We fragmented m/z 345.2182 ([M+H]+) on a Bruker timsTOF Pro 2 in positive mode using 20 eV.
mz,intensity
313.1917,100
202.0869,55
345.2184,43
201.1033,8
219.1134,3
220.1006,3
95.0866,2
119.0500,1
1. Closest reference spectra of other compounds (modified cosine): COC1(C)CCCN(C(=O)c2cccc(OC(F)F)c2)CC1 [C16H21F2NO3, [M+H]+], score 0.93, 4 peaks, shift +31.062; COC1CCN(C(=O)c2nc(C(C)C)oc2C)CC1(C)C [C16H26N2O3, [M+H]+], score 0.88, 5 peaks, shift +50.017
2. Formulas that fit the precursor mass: C10H29FN8O2S (-2.6 ppm), C20H28N2O3 (+2.7 ppm), C14H29N6O2P (+5.7 ppm), C15H26F2N6O (-7.8 ppm); 27 CHNOPSFCl formulas within 10 ppm
3. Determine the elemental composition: C20H28N2O3
4. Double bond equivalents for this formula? 8
5. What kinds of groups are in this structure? amide; lactam; methoxy; benzene ring
6. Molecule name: N-{[1-(2-methoxyethyl)cyclobutyl]methyl}-3-[(2-oxopyrrolidin-1-yl)methyl]benzamide
7. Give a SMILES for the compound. COCCC1(CNC(=O)c2cccc(CN3CCCC3=O)c2)CCC1
